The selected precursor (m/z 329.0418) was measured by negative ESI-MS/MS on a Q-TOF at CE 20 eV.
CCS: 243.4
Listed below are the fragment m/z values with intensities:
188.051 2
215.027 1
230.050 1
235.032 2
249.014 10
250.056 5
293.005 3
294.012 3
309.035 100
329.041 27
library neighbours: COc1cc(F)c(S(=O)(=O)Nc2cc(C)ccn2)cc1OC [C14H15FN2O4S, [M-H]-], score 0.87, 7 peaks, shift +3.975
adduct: [M-H]-
neutral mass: 330.0486
formula: C13H12F2N2O4S
fragments: 309.035 C13H10FN2O4S-; 293.005 C12H6FN2O4S-; 249.014 C11H6FN2O2S-
groups: methoxy; sulfonamide; benzene ring; pyridine; aryl fluoride
smiles: COc1cc(F)c(S(=O)(=O)Nc2ccc(F)cn2)cc1OC
